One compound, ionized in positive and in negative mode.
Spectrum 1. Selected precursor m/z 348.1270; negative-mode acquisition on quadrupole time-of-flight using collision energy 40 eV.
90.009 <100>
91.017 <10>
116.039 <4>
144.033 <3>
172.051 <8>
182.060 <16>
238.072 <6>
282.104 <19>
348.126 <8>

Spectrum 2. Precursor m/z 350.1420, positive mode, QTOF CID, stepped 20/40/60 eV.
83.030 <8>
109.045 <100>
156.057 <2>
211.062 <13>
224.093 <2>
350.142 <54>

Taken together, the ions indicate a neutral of 349.1343 from 348.1270 as [M-H]-; 349.1347 from 350.1420 as [M+H]+.
formula: C19H16FN5O
fragments: from the [M-H]- precursor, 238.072 C12H8N5O-; 90.009 C4N3-
smiles: CN(Cc1ccccc1F)C(=O)c1ccc(-n2ncc(C#N)c2N)cc1
